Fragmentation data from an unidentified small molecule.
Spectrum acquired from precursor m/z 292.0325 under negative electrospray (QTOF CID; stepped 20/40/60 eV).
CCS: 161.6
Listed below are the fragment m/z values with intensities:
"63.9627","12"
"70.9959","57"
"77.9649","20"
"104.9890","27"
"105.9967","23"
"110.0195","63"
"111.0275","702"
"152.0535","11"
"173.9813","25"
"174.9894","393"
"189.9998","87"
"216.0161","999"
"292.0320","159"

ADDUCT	[M-H]-
NEUTRAL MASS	293.0392
PRECURSOR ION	C10H14NO5S2-
FRAGMENTS	216.0161 C8H10NO2S2-; 189.9998 C6H8NO2S2-; 174.9894 C6H7O2S2-; 111.0275 C6H7S-; 110.0195 C6H6S-
FORMULA	C10H15NO5S2
RDBE	4
GROUPS	carboxylic acid; methoxy; sulfonamide; thiophene
SMILES	COCC(NS(=O)(=O)c1sc(C)cc1C)C(=O)O
NAME	2-(3,5-dimethylthiophene-2-sulfonamido)-3-methoxypropanoic acid
